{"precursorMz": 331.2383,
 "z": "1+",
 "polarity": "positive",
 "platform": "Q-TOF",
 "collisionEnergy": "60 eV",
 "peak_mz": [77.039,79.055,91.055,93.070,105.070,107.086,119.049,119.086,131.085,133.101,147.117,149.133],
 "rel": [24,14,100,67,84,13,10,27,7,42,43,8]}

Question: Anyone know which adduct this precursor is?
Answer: [M+H]+
Question: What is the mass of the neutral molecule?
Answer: 330.2307
Question: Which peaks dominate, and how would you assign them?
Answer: 149.133 C11H17+; 147.117 C11H15+; 133.101 C10H13+; 131.085 C10H11+; 119.049 C8H7O+
Question: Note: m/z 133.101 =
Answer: C10H13+
Question: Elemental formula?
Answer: C20H30N2O2
Question: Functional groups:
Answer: amide
Question: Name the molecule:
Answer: N-cyclopropyl-2-{3-[(cyclopropylcarbamoyl)methyl]adamantan-1-yl}acetamide
Question: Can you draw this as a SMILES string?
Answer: O=C(CC12CC3CC(C1)CC(CC(=O)NC1CC1)(C3)C2)NC1CC1
